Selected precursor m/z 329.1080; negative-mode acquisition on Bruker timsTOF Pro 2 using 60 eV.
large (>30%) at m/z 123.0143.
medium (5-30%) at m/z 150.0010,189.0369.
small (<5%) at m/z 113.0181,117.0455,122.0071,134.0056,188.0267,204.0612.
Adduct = [M-H]-
Formula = C16H18N4O2S
Smiles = Cn1ccnc1Sc1ccc(NC(=O)CNC(=O)C2CC2)cc1
